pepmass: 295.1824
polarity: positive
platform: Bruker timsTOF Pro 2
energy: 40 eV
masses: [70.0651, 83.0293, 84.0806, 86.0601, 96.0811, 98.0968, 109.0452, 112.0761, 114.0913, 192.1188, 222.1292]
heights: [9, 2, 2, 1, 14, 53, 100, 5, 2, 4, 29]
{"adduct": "[M+H]+", "formula": "C16H23FN2O2", "precursor_ion": "C16H24FN2O2+", "fragments": "222.1292 C13H17FNO+; 109.0452 C7H6F+; 98.0968 C6H12N+", "diagnostic_ions": "109.0452 = fluorobenzyl", "smiles": "c1(F)ccccc1COC1CCCN(CCC(=O)NC)C1"}
